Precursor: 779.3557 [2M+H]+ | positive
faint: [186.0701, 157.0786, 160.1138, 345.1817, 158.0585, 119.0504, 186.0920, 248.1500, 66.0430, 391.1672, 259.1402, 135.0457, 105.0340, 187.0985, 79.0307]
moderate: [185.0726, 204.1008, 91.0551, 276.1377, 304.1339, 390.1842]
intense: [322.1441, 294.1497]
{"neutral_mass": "389.1739", "formula": "C23H23N3O3", "fragments": "322.1441 C20H20NO3+; 304.1339 C20H18NO2+; 294.1497 C19H20NO2+; 276.1377 C19H18NO+; 204.1008 C12H14NO2+; 185.0726 C11H9N2O+; 160.1138 C11H14N+; 91.0551 C7H7+", "diagnostic_ions": "91.0551 = benzyl/tropylium", "smiles": "O=C(c1ccc(Cn2cccn2)cc1)N1CCC(C(=O)O)(c2ccccc2)CC1", "instrument": "Bruker timsTOF Pro 2", "collision_energy": "60 eV", "ccs": "279.5"}
